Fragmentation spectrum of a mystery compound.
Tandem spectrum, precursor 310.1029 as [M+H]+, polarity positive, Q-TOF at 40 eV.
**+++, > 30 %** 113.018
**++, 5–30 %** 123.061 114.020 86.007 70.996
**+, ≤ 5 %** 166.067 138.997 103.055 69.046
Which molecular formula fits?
C14H16FN3O2S
Structure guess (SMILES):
COCc1csc(NC(=O)NCCc2ccccc2F)n1
Record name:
1-[2-(2-fluorophenyl)ethyl]-3-[4-(methoxymethyl)-1,3-thiazol-2-yl]urea
